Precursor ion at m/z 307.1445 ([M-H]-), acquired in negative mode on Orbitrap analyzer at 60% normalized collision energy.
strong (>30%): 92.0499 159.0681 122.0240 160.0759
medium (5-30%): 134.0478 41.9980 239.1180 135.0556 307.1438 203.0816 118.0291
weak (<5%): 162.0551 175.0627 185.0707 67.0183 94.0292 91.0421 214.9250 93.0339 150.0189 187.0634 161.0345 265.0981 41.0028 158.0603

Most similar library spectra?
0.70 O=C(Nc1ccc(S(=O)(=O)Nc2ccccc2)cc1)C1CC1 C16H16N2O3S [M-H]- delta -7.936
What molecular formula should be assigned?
C19H20N2O2
Write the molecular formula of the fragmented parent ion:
C19H19N2O2-
List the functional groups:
amide, benzene ring
Annotation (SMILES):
CC(NC(=O)c1ccc(NC(=O)C2CC2)cc1)c1ccccc1
